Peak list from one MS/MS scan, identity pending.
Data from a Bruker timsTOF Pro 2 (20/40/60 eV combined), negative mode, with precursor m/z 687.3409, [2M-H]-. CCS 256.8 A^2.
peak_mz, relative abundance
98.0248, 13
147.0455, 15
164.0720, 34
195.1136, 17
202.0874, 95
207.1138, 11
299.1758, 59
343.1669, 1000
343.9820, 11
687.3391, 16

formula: C19H24N2O4
groups: carboxylic acid, amide, lactam, benzene ring
smiles: O=C(NC(Cc1ccccc1)C(=O)O)C1CC(=O)N(C2CCCC2)C1
